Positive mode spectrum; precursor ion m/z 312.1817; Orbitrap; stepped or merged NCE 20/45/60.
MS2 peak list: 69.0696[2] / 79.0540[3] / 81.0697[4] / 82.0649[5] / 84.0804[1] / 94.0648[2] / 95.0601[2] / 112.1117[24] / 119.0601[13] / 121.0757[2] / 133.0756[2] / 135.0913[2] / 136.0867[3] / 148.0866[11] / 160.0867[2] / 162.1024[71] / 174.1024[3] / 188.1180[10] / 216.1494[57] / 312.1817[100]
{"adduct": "[M+H]+", "formula": "C17H21N5O", "groups": "aniline nitrogen; piperidine; pyrimidine", "smiles": "c1cnc(OCC2CCCN(c3ccnc(C4CC4)n3)C2)nc1"}
